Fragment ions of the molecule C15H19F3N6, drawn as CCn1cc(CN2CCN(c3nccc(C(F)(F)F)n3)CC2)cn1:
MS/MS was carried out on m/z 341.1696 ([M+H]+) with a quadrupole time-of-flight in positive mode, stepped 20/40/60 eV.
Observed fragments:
high: 81.045 [C4H5N2+] / 109.077 [C6H9N2+]. mid: 125.016 / 142.123.
